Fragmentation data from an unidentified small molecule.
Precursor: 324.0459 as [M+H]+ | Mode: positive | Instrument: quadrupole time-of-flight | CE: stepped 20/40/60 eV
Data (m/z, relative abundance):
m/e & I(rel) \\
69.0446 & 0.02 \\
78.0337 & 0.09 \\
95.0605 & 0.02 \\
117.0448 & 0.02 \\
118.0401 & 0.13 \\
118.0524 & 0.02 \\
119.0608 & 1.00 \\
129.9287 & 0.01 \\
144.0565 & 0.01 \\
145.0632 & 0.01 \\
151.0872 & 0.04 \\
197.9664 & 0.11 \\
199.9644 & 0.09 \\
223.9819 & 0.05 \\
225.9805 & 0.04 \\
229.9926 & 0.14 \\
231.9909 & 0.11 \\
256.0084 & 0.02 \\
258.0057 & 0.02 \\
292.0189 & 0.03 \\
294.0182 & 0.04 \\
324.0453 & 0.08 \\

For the [M+H]+ case the neutral comes to 324.0459 - 1.0073 = 323.0386 Da.
Elemental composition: C12H14BrN5O, +1.4 ppm, RDBE 8.
Main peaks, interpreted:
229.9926 C7H9BrN3O+, loss of C5H6N2
223.9819 C8H7BrN3+, loss of C4H8N2O
197.9664 C6H5BrN3+, loss of C6H10N2O
119.0608 C7H7N2+, loss of C5H8BrN3O
78.0337 C5H4N+, loss of C7H11BrN4O
Fragment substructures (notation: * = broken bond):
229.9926 *C(CN(*)c1ncncc1Br)OC
223.9819 *C1CC(*)N(c2ncncc2Br)C1
Answer: 5-bromo-4-[(4R)-2-(1H-imidazol-2-yl)-4-methoxypyrrolidin-1-yl]pyrimidine; C12H14BrN5O; COC1CC(c2ncc[nH]2)N(c2ncncc2Br)C1
